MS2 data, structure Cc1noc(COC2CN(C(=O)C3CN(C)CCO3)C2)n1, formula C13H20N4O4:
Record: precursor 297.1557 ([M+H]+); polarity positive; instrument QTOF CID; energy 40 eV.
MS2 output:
HIGH [>30%]: 100.077
MID [5-30%]: 70.066, 72.082
LOW [<5%]: 95.061, 97.041
